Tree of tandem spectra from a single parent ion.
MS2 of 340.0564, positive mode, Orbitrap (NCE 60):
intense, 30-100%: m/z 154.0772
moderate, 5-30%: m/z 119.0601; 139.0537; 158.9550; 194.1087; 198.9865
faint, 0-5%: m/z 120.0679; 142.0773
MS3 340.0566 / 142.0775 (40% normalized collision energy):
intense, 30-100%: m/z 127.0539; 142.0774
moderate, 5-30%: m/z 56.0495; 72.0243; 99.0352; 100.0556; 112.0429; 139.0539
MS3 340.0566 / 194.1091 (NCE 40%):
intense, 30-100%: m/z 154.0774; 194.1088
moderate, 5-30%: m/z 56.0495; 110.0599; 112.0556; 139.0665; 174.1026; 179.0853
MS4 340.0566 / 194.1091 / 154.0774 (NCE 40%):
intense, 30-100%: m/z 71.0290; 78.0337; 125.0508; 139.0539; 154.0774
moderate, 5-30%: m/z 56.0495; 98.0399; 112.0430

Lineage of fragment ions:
C13H16BrFN5+, minus C7H7BrN2 gives C6H9FN3+
C13H16BrFN5+, minus C3H3BrN2 gives C10H13FN3+, minus C3H4 gives C7H9FN3+
ADDUCT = [M+H]+
FORMULA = C13H15BrFN5
SMILES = CCc1ncnc(N2CC(Cn3cc(Br)cn3)C2)c1F
